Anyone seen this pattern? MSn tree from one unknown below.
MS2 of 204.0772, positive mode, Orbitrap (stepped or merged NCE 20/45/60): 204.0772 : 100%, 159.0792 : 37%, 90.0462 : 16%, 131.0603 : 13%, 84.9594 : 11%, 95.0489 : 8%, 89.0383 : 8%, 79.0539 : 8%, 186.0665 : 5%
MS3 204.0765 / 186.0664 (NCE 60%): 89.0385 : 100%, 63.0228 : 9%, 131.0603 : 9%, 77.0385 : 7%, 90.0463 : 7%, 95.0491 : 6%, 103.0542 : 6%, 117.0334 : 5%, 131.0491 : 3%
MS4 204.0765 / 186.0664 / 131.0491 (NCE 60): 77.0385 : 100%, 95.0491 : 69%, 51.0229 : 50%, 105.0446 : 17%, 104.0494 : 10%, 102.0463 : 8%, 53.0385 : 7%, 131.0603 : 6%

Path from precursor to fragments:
C10H10N3O2+, minus H2O gives C10H8N3O+, minus CHN3 gives C9H7O+
Question: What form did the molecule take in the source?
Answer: [M+H]+
Question: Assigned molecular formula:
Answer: C10H9N3O2
Question: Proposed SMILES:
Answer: O=C(O)Cc1ccc(-n2cnnc2)cc1
